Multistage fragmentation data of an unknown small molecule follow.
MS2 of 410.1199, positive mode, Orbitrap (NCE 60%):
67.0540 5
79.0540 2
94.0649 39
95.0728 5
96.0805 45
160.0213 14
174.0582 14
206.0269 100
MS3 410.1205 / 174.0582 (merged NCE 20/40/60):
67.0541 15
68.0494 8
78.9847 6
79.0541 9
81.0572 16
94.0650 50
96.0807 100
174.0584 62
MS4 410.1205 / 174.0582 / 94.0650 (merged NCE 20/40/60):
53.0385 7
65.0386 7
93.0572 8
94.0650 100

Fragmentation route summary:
C18H24N3O4S2+, minus C11H12N2O2S gives C7H12NO2S+, minus CH4O2S gives C6H8N+
- Name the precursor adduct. [M+H]+
- What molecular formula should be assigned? C18H23N3O4S2
- Report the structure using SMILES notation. c1ccccc1-c1nc(C(=O)NCC2(OC)CCN(S(C)(=O)=O)CC2)cs1
